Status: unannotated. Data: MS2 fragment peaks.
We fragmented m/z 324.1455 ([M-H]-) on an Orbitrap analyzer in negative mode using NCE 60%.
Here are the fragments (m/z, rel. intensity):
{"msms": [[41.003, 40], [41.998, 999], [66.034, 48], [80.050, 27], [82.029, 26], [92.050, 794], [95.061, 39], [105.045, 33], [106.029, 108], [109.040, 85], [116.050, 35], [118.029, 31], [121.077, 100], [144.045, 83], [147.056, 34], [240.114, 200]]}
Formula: C17H19N5O2
Smiles: CC1=C(C(=O)Nc2ccccc2)C(c2cn(C)nc2C)NC(=O)N1
